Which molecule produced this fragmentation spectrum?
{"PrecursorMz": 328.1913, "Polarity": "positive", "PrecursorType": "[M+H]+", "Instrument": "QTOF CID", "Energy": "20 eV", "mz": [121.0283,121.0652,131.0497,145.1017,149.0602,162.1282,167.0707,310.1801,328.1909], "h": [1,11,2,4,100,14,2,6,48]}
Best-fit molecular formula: C20H25NO3. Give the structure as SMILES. CCOc1ccccc1C(=O)NCC(C)(CO)Cc1ccccc1.
